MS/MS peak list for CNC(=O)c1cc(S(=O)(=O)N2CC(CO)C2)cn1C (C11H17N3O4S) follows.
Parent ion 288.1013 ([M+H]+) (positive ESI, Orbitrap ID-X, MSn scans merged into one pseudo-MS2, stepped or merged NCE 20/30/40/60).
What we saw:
strong (>30%): 153.066 201.033 [C7H9N2O3S+]
medium (5-30%): 42.034 [C2H4N+] 51.023 [C4H3+] 78.034 [C5H4N+] 96.044 288.101 [C11H18N3O4S+]
